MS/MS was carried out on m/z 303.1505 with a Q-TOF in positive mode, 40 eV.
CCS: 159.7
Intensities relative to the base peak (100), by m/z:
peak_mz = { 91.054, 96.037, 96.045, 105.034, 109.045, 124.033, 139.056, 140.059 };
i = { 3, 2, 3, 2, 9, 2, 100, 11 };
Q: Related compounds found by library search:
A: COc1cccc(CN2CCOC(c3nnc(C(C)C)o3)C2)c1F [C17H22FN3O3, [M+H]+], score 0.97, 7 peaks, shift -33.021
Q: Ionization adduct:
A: [M+H]+
Q: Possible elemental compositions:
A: C17H19FN2O2 (+0.6 ppm), C10H19FN8S (-1.7 ppm), C12H22F4N2S (-2.5 ppm), C15H24FO3P (-4.9 ppm), C10H16F2N8O (+5.7 ppm); 32 CHNOPSFCl formulas within 10 ppm
Q: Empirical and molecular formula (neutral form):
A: C17H19FN2O2
Q: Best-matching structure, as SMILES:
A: COc1cccc(CN2CCC(Oc3cccnc3)C2)c1F
